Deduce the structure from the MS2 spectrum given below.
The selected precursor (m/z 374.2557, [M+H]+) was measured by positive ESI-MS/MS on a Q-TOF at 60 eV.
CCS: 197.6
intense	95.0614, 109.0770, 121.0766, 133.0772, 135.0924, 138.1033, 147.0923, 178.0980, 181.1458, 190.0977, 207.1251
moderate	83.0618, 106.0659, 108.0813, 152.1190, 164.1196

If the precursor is [M+H]+, then M = 374.2557 - 1.0073 = 373.2484 Da.
Formula: C20H31N5O2, +1.7 ppm, RDBE 8 (one of 20 candidates at 10 ppm).
Main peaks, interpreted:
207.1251 C10H15N4O+, loss of C10H17NO
190.0977 C10H12N3O+, loss of C10H20N2O
181.1458 C9H17N4+, loss of C11H15NO2
178.0980 C9H12N3O+, loss of C11H20N2O
147.0923 C9H11N2+, loss of C11H21N3O2
135.0924 C8H11N2+, loss of C12H21N3O2
133.0772 C8H9N2+, loss of C12H23N3O2
121.0766 C7H9N2+, loss of C13H23N3O2
109.0770 C6H9N2+, loss of C14H23N3O2
Substructure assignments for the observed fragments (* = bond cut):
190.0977 *CC1CN(C(*)=O)CC1c1cncn1C
181.1458 *NCC1CN(*)CC1c1cncn1C
178.0980 *C(=O)N1CC(*)C(c2cncn2C)C1
109.0770 *CC(*)c1cncn1C
What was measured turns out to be CN(C(=O)N1CC(CNC(=O)C2CC2)C(c2cncn2C)C1)C1CCCC1, i.e. C20H31N5O2.
Note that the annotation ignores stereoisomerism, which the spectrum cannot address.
